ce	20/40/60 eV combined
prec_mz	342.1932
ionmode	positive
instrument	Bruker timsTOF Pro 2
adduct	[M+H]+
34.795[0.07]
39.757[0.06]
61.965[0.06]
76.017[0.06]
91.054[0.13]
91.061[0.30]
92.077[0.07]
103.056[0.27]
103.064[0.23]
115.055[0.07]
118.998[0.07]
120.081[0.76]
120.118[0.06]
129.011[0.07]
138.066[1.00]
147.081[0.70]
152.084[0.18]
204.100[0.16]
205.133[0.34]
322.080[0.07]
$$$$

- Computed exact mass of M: 341.1852
- MolecularFormula: C18H23N5O2
- Top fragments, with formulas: 138.066 C6H8N3O+, 120.081 C8H10N+, 103.056 C8H7+
- Give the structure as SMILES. Cc1cc(NC(=O)NC(Cc2ccccc2)C(=O)NC2CC2)n(C)n1
